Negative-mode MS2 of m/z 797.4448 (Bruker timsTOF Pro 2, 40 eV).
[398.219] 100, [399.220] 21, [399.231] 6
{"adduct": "[2M-H]-", "neutral_mass": "399.2270", "formula": "C21H29N5O3"}
